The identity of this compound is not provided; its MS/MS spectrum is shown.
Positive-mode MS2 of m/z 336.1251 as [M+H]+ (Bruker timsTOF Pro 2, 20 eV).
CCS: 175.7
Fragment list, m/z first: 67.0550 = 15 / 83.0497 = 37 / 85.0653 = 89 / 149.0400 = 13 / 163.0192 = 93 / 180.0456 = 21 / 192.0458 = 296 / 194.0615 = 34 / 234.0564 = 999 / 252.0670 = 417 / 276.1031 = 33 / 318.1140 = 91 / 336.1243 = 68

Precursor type [M+H]+; M(neutral) = 336.1251 - 1.0073 = 335.1178 Da.
Taking C17H18FNO5 from the 58 candidates at 10 ppm (+2.8 ppm error, RDBE 9).
Top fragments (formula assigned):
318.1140 C17H17FNO4+, loss of water (H2O)
252.0670 C12H11FNO4+, loss of C5H8O
234.0564 C12H9FNO3+, loss of C5H10O2
192.0458 C10H7FNO2+, loss of C7H12O3
163.0192 C9H4FO2+, loss of C8H15NO3
The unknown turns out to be 3-[1-(5-fluoro-1-benzofuran-2-yl)-N-(oxan-4-yl)formamido]propanoic acid; its formula is C17H18FNO5 and its SMILES is c1cc(F)cc2cc(C(=O)N(CCC(=O)O)C3CCOCC3)oc12.
